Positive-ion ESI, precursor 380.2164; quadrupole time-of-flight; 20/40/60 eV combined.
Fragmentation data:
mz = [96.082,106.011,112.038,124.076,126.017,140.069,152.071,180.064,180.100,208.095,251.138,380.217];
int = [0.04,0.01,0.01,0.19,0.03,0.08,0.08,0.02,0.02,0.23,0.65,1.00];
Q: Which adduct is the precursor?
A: [M+H]+
Q: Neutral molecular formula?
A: C17H28F3N3O3
Q: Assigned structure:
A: CCN(CC(F)(F)F)C(=O)C1CCCN(CC(=O)NC2CCOCC2)C1
